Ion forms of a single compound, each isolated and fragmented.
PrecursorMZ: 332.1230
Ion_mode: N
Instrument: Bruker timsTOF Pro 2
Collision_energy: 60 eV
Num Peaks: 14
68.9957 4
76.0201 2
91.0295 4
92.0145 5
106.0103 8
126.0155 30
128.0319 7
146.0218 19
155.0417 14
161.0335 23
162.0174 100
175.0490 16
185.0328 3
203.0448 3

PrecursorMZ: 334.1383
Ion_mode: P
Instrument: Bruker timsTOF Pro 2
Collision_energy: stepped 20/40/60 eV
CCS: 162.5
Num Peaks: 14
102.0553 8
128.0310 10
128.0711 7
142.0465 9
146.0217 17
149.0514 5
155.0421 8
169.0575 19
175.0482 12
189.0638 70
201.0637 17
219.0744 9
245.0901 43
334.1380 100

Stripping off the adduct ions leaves 333.1303 from 332.1230 as [M-H]-, 333.1310 from 334.1383 as [M+H]+.
Q: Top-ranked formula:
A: C14H18F3N3O3
Q: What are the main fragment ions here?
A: from the [M+H]+ precursor, 245.0901 C11H12F3N2O+, 201.0637 C9H8F3N2+, 189.0638 C8H8F3N2+, 169.0575 C8H7F2N2+, 146.0217 C6H3F3N+
Q: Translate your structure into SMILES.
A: CN(CC(=O)O)CC1CN(c2cccc(C(F)(F)F)n2)CCO1
